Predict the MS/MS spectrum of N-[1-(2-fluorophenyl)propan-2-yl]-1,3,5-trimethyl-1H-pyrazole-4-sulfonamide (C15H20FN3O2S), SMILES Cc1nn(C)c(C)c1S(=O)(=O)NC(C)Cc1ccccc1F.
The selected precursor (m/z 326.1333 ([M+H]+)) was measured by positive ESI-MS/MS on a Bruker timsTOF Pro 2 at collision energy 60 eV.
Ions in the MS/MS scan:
109.0769 (100)
111.0926 (41) C6H11N2+
109.0458 (34) C7H6F+
95.0614 (21)
125.0720 (11)
82.0663 (7)
83.0305 (3)
190.0655 (2)
94.0660 (2)
CCS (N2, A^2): 165.0
